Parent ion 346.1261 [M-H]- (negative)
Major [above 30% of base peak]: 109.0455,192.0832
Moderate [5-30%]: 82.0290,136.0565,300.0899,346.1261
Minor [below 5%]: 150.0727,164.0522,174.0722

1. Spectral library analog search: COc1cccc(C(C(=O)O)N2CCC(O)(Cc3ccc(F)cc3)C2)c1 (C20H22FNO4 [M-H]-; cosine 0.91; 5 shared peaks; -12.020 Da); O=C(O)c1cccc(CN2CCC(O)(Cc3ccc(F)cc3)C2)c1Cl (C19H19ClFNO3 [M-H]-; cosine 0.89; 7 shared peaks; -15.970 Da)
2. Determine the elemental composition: C19H19F2NO3
3. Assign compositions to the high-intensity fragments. 192.0832 C11H11FNO-; 136.0565 C8H7FN-; 109.0455 C7H6F-; 82.0290 C4H4NO-
4. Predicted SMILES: O=C(O)C(c1ccc(F)cc1)N1CCC(O)(Cc2ccc(F)cc2)C1
5. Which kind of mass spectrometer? Bruker timsTOF Pro 2
6. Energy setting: 20/40/60 eV combined
7. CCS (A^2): 192.8
